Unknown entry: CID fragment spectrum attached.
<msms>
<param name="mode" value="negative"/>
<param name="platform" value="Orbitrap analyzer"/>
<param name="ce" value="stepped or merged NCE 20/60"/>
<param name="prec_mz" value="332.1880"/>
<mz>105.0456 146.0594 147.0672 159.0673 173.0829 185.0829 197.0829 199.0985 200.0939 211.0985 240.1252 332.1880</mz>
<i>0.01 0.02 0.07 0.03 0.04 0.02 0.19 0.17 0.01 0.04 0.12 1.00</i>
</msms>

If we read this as [M-H]-, the neutral should be 332.1880 + 1.0073 = 333.1953 Da.
9 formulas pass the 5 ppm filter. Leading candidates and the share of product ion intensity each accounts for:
C20H23N5 -0.2 ppm, 100%
C12H24F5N5 +0.3 ppm, 20%
C16H28FNO5 +0.4 ppm, 77%
C17H24FN5O -3.6 ppm, 100%
Tie-break: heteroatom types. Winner C20H23N5 (-0.2 ppm, RDBE 12); runner-up C17H24FN5O needs more element kinds.
Given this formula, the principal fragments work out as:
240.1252 C13H14N5-, loss of toluene (C7H8)
211.0985 C12H11N4-, loss of C8H11N
199.0985 C11H11N4-, loss of C9H11N
197.0829 C11H9N4-, loss of C9H13N
173.0829 C9H9N4-, loss of C11H13N
147.0672 C7H7N4-, loss of C13H15N
Annotated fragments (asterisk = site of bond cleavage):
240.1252 *N1CC2CN(c3ncnc4cc(C)[nH]c34)CC2C1
199.0985 *C1CN(c2ncnc3cc(C)[nH]c23)CC1*
197.0829 *C1CN(c2ncnc3cc(C)[nH]c23)CC1*
173.0829 *CN(C*)c1ncnc2cc(C)[nH]c12
The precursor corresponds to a C20H23N5 species with structure Cc1cc2ncnc(N3CC4CN(Cc5ccccc5)CC4C3)c2[nH]1.
